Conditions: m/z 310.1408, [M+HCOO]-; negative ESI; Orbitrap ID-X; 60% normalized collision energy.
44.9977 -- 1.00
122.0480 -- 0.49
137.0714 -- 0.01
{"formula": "C13H19N3O3", "fragments": "122.0480 C6H6N2O-", "rdbe": "6", "smiles": "COc1ccc(NC(=O)NCC2CCCO2)c(C)n1"}
